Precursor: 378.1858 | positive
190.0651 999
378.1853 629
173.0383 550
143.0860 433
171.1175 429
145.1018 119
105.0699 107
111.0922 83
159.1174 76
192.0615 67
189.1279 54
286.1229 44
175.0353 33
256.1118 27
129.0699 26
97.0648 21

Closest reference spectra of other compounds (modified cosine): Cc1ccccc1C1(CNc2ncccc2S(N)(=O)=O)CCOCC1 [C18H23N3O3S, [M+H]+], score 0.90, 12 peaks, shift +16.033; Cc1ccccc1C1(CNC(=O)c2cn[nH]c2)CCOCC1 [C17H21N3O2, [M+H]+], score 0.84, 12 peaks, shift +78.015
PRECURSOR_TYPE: [M+H]+
MONOISOTOPIC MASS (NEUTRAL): 377.1773
Candidate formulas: C19H27N3O3S (+3.2 ppm), C12H27F3N5O3P (-4.9 ppm), C15H31Cl2F2N3O (-7.2 ppm); 67 CHNOPSFCl formulas within 10 ppm
Give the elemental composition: C19H27N3O3S
What's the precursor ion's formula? C19H28N3O3S+
Product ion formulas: 171.1175 C13H15+; 145.1018 C11H13+; 143.0860 C11H11+; 111.0922 C6H11N2+; 105.0699 C8H9+
2D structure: Cc1ccccc1C1(CNS(=O)(=O)c2c(C)nn(C)c2C)CCOCC1
Instrument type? Bruker timsTOF Pro 2
CE: 20 eV
CCS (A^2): 183.6
